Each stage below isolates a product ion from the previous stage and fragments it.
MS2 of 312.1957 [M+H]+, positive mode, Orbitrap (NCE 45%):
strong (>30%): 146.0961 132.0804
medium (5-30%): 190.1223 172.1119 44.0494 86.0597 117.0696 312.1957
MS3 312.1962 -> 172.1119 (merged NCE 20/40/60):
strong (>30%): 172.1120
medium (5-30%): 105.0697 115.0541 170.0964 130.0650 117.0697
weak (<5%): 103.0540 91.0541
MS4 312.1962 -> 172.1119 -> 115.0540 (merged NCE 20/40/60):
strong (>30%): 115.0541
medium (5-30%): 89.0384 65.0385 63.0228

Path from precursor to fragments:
C20H26NO2+ -(C8H12O2)-> C12H14N+ -(C3H7N)-> C9H7+
Formula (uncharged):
C20H25NO2
Suggested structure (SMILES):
Cc1cccc(C)c1OCC(O)CN1CCc2ccccc2C1
